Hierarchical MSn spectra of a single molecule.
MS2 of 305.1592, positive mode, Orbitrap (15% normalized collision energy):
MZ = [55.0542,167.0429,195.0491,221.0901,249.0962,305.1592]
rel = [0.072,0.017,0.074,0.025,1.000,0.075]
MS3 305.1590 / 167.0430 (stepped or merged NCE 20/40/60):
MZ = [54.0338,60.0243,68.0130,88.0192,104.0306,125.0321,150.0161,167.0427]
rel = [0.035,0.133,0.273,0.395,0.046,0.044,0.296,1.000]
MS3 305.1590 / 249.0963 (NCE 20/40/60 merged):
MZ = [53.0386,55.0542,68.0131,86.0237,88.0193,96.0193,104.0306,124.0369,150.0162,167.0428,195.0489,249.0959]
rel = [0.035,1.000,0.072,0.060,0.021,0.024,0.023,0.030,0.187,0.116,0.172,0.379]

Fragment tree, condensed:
C13H20F3N4O+, minus C4H8 gives C9H12F3N4O+
{"adduct": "[M+H]+", "formula": "C13H19F3N4O", "smiles": "FC(F)(F)CN(C(=O)c1cn(C(C)(C)C)nn1)C1CCC1"}
